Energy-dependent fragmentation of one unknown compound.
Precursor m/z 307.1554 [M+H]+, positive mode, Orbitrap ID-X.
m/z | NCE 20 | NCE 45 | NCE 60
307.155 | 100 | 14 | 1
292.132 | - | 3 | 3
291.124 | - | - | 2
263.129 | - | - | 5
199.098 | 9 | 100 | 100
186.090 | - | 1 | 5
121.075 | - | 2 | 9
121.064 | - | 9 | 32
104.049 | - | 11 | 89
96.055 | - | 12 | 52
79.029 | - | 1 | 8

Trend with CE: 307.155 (C18H19N4O+) dominant early, 199.098 (C11H11N4+) dominant late.
Q: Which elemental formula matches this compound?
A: C18H18N4O
Q: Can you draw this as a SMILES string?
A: COc1ccc(Cc2c(N)nc(-c3ccccc3)nc2N)cc1
